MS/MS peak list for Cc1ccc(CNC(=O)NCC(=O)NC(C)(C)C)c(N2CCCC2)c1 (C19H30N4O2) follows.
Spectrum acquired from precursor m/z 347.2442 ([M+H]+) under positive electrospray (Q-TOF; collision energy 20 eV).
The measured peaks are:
157.0978 34
162.1285 173
174.1285 430
217.1340 999
347.2439 144
CCS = 191.4
